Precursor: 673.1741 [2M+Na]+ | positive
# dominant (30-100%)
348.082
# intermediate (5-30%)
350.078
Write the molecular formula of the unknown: C14H19N3O2S2. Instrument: Bruker timsTOF Pro 2. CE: 40 eV. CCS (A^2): 245.9.
